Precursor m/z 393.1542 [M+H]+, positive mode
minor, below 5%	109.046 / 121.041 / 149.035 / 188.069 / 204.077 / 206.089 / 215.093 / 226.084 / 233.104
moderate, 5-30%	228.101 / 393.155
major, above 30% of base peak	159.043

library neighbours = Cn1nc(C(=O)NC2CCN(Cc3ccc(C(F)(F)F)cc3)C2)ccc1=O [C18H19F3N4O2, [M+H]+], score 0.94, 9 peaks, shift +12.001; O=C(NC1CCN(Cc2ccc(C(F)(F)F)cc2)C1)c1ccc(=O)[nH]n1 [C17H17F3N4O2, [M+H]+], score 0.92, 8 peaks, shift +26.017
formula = C19H19F3N4O2
fragments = 159.043 C8H6F3+; 149.035 C7H5N2O2+
groups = amide, tertiary amine, benzene ring, pyridine, pyrrolidine, trifluoromethyl
smiles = NC(=O)c1ccc(C(=O)NC2CCN(Cc3ccc(C(F)(F)F)cc3)C2)nc1
instrument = Bruker timsTOF Pro 2
collision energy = 40 eV
ccs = 196.9
